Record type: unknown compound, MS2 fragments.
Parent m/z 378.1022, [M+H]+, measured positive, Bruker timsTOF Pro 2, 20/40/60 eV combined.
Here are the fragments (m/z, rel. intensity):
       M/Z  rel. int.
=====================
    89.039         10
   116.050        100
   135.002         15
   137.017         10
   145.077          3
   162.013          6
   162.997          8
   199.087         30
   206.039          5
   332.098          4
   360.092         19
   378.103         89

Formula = C19H15N5O2S
Groups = amide, lactam, nitrile, benzene ring, pyridine, thiazole
Smiles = c12cccnc1sc(C(=O)NC1CCN(Cc3ccc(C#N)cc3)C1=O)n2
